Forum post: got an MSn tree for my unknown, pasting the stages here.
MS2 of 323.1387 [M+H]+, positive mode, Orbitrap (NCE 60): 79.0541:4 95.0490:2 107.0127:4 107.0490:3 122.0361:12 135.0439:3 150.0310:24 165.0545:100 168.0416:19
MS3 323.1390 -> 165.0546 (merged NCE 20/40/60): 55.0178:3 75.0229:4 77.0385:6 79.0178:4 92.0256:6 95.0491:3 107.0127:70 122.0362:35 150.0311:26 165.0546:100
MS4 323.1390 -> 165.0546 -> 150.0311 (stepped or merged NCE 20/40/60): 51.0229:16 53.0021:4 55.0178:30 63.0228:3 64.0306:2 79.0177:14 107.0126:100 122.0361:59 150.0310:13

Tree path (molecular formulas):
C19H19N2O3+ -(C10H10N2)-> C9H9O3+ -(CH3)-> C8H6O3+
Question: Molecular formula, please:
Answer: C19H18N2O3
Question: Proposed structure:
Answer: COc1cccc(OC)c1C(=O)Nc1ccccc1-n1cccc1
